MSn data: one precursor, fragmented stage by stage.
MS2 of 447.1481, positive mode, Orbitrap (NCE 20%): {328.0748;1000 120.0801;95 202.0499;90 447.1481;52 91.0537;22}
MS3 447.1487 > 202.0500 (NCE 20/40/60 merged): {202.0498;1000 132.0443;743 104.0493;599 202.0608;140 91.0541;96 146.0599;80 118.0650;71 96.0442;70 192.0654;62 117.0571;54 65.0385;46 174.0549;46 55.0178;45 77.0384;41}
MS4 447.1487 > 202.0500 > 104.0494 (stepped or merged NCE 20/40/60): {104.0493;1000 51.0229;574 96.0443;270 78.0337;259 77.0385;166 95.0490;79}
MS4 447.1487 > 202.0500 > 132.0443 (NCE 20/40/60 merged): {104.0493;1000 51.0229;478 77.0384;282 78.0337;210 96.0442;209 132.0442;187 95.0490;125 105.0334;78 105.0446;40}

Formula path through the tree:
C24H23N4O3S+ -(C13H15N3S)-> C11H8NO3+ -(C4H2O3)-> C7H6N+
C24H23N4O3S+ -(C13H15N3S)-> C11H8NO3+ -(C3H2O2)-> C8H6NO+
1. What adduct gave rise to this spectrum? [M+H]+
2. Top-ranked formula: C24H22N4O3S
3. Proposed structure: O=C(Nc1nc2c(s1)CN(Cc1ccccc1)CC2)c1cccc(N2C(=O)CCC2=O)c1
